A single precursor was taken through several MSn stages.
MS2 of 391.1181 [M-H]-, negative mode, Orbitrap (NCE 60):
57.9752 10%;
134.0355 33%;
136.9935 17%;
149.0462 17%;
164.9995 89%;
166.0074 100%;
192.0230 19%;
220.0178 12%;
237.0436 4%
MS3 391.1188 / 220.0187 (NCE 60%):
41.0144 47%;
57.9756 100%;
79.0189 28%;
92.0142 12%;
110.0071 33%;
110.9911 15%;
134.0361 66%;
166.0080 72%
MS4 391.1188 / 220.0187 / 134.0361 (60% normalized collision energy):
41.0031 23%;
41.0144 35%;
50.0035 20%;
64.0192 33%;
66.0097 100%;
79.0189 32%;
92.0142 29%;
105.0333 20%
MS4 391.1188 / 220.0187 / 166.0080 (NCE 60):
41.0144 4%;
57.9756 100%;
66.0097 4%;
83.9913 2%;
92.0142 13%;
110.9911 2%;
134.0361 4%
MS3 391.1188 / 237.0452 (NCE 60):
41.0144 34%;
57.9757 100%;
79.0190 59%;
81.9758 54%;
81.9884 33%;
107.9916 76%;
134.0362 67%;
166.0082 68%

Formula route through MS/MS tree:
C16H19N6O4S-, minus C7H13N3O2 gives C9H6N3O2S-, minus C3H2OS gives C6H4N3O-
C16H19N6O4S-, minus C7H13N3O2 gives C9H6N3O2S-, minus C3H2O gives C6H4N3OS-
C16H19N6O4S-, minus C7H10N2O2 gives C9H9N4O2S-
Q: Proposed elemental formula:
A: C16H20N6O4S
Q: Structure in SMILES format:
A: CC(Sc1nnc(-c2ccco2)n1CCC(N)=O)C(=O)NC(=O)NC1CC1
